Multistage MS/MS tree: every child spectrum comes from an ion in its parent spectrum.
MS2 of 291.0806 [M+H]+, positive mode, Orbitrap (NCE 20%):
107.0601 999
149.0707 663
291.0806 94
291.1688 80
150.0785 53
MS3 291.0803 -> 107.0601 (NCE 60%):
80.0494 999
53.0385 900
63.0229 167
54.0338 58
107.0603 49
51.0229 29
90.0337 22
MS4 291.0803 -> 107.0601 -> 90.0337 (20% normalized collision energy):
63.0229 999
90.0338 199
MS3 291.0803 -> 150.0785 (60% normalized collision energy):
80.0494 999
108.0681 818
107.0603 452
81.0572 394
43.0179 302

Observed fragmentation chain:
C14H15N2O3S+ -(C8H8O3S)-> C6H7N2+ -(H3N)-> C6H4N+
C14H15N2O3S+ -(C6H5O2S)-> C8H10N2O+
1. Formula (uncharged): C14H14N2O3S
2. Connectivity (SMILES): CC(=O)Nc1ccc(NS(=O)(=O)c2ccccc2)cc1
3. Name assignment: N-{4-[(phenylsulfonyl)amino]phenyl}acetamide
